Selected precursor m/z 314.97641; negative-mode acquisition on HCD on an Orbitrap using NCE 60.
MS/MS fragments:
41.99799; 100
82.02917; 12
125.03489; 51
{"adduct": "[M-H]-", "formula": "C12H10Cl2N2O2S", "precursor_ion": "C12H9Cl2N2O2S-", "fragments": "41.99799 CNO-", "smiles": "O=c1cc(CSCc2c(Cl)cccc2Cl)[nH]c(=O)[nH]1"}
